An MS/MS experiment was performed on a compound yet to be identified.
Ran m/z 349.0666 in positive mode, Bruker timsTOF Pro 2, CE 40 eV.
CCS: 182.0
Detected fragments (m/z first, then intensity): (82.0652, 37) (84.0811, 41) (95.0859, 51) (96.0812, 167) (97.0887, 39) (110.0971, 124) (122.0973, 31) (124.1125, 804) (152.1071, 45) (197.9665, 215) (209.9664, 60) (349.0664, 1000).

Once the [M+H]+ adduct is accounted for, M = 349.0666 - 1.0073 = 348.0593 Da.
Allowing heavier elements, C15H17BrN4O fits at +2.2 ppm (RDBE 9).
Working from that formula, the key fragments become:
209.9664 C7H5BrN3+, loss of C8H13NO
197.9665 C6H5BrN3+, loss of C9H13NO
124.1125 C8H14N+, loss of C7H4BrN3O
110.0971 C7H12N+, loss of C8H6BrN3O
96.0812 C6H10N+, loss of C9H8BrN3O
Portions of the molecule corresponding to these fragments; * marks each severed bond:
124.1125 *C12CCCN(CCC1)C2
The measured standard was 5-[3-(5-bromopyridin-3-yl)-1,2,4-oxadiazol-5-yl]-1-azabicyclo[3.3.1]nonane (C15H17BrN4O), SMILES Brc1cncc(-c2noc(C34CCCN(CCC3)C4)n2)c1.
Positional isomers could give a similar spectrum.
